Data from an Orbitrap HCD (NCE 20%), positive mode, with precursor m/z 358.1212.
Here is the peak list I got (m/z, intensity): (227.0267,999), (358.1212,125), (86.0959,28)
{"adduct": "[M+H]+", "formula": "C18H19N3O3S", "diagnostic_ions": "86.0959 = leucine/isoleucine immonium", "class": "Amino acids, peptides, and analogues", "smiles": "CCC(C)C(NC(=O)c1ccc2nc(-n3cccc3)sc2c1)C(=O)O"}
